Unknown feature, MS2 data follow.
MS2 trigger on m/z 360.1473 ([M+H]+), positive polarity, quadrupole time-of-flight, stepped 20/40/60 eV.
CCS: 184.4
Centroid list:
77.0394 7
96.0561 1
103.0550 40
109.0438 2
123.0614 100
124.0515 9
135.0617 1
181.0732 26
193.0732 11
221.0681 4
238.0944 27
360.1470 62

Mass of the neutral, [M+H]+ basis: 360.1473 - 1.0073 = 359.1400 Da
10 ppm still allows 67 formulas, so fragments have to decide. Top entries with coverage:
C14H19F2N5O4 -1.4 ppm, 100%
C17H18FN5O3 +1.8 ppm, 100%
C16H22FNO7 +5.6 ppm, 100%
Fragment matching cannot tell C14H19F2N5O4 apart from C17H18FN5O3; the correct formula is C17H18FN5O3 (+1.8 ppm, RDBE 11).
Identify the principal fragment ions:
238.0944 C9H12N5O3+, loss of C8H7F
221.0681 C9H9N4O3+, loss of C8H10FN
123.0614 C8H8F+, loss of C9H11N5O3
Fragment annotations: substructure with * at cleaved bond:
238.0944 *NC(=O)Cn1cnc2c1c(=O)n(C)c(=O)n2C
221.0681 *C(=O)Cn1cnc2c1c(=O)n(C)c(=O)n2C
123.0614 *C(C)c1ccc(F)cc1
So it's n1(C)c(=O)n(C)c(=O)c2c1ncn2CC(=O)NC(C)c1ccc(F)cc1, which fits C17H18FN5O3.
